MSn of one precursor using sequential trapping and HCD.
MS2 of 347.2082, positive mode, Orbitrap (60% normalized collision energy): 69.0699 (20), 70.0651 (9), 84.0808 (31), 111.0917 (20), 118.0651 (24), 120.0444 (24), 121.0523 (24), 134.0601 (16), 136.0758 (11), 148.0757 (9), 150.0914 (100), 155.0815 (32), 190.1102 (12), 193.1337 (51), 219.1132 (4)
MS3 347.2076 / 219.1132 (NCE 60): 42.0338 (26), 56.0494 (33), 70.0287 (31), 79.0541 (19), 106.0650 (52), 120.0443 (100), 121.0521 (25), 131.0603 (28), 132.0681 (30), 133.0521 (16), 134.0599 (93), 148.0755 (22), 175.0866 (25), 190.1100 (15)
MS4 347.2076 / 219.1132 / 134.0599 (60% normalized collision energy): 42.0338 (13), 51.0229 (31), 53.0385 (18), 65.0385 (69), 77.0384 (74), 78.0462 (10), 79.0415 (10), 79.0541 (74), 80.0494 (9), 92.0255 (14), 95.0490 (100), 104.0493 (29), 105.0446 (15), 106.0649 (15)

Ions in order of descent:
C18H27N4O3+, minus C6H12N2O gives C12H15N2O2+, minus C4H7NO gives C8H8NO+
The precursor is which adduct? [M+H]+. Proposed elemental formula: C18H26N4O3. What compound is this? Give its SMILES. COc1ccccc1N1CCN(C(=O)NC2CCCCNC2=O)CC1.
